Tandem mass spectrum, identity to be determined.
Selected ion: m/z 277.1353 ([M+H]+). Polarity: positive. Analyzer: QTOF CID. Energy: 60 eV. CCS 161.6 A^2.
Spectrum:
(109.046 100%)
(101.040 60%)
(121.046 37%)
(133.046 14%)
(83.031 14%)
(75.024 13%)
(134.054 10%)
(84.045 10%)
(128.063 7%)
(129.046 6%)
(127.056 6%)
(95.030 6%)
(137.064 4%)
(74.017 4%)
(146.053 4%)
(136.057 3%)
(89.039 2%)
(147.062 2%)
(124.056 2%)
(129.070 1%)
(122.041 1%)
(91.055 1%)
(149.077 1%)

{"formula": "C15H17FN2O2", "smiles": "O=C1CCC(C(=O)NCC2(c3ccc(F)cc3)CC2)N1"}
